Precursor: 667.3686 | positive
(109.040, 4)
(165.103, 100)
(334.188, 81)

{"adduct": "[2M+H]+", "formula": "C16H23N5O3", "fragments": "334.188 C16H24N5O3+, 165.103 C9H13N2O+, 109.040 C5H5N2O+", "smiles": "C(=O)(c1cnn(CCCC)c1C)N1CCOCC1c1nnc(C)o1", "name": "4-(1-butyl-5-methyl-1H-pyrazole-4-carbonyl)-3-(5-methyl-1,3,4-oxadiazol-2-yl)morpholine", "instrument": "Bruker timsTOF Pro 2", "collision_energy": "20/40/60 eV combined", "ccs": "256.9"}
